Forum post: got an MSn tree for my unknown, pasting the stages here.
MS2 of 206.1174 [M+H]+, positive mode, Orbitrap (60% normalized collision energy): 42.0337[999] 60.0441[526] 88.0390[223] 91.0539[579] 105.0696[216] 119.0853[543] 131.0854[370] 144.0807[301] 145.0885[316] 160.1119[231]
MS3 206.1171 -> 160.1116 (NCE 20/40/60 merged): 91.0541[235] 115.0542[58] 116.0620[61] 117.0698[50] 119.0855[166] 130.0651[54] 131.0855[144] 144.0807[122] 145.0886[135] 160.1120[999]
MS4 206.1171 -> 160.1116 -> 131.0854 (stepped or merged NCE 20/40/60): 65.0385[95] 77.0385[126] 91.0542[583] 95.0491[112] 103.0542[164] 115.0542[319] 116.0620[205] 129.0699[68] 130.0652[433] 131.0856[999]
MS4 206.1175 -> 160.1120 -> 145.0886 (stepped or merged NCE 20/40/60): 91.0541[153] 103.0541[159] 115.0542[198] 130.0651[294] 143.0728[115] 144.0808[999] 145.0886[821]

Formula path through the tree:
C12H16NO2+ -(CH2O2)-> C11H14N+ -(CH3N)-> C10H11+
C12H16NO2+ -(CH2O2)-> C11H14N+ -(CH3)-> C10H11N+
formula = C12H15NO2
smiles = Cc1cccc2c1CCN(CC(=O)O)C2
